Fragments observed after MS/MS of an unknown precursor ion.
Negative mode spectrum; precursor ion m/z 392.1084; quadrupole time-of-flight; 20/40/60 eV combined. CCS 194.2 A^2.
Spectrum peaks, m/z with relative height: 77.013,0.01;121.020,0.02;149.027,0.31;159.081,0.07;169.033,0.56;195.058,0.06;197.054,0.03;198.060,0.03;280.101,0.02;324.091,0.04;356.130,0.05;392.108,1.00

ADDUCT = [M-H]-
FORMULA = C18H18ClF2N5O
SMILES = FC(F)c1nnc2ccc(NCC3(c4ccc(Cl)cc4)CCOCC3)nn12
